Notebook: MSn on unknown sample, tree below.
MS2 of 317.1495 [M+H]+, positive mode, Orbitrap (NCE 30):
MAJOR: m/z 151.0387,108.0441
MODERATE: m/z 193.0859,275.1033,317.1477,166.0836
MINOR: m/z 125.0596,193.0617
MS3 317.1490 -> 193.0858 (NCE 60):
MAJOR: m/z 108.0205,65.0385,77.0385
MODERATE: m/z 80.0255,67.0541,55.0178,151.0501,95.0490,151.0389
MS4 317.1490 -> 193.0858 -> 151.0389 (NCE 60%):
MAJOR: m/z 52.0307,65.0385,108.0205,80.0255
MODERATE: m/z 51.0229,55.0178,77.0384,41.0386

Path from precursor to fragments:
C17H21N2O4+ -(C6H8N2O)-> C11H13O3+ -(C3H6)-> C8H7O3+
1. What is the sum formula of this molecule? C17H20N2O4
2. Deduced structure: COc1cc(C(=O)NN=Cc2ccc(C)o2)ccc1OC(C)C
